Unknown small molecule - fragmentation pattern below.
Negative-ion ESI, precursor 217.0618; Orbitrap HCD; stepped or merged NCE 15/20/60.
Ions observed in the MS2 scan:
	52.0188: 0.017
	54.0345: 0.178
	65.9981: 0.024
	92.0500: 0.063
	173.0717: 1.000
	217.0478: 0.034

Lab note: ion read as [M-H]-, so M = 217.0618 + 1.0073 = 218.0691 Da.
6 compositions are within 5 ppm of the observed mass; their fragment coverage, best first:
C11H10N2O3 -0.3 ppm, 100%
C7H14F3O2P +3.3 ppm, 78%
C6H11ClN6O +3.6 ppm, 22%
C9H12F2N2S +0.7 ppm, 20%
The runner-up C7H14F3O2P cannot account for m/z 54.0345, which C11H10N2O3 explains as C3H4N-.
The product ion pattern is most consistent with C11H10N2O3 (mass error -0.3 ppm, RDBE 8).
Fragment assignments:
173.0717 C10H9N2O-, loss of carbon dioxide (CO2)
92.0500 C6H6N-, loss of C5H3NO3
54.0345 C3H4N-, loss of C8H5NO3
Matched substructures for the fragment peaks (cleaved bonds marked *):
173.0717 *CC1=NN(c2ccccc2)C(=O)C1
92.0500 *N(*)c1ccccc1
Compound: O=C(O)CC1=NN(c2ccccc2)C(=O)C1; Formula: C11H10N2O3
